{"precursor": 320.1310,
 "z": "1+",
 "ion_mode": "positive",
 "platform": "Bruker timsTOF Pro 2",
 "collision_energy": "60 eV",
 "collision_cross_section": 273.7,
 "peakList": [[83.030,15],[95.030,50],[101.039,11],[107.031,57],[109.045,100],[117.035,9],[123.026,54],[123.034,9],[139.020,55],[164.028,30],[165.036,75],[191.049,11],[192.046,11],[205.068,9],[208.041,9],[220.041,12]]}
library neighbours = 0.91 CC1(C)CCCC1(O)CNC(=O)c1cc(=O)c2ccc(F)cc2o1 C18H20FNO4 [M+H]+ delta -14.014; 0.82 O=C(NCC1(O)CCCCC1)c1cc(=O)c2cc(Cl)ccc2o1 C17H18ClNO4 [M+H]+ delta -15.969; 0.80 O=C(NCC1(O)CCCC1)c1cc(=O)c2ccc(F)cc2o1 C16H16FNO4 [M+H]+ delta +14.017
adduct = [M+H]+
formula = C17H18FNO4
smiles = CC1CCCC1(O)CNC(=O)c1cc(=O)c2ccc(F)cc2o1
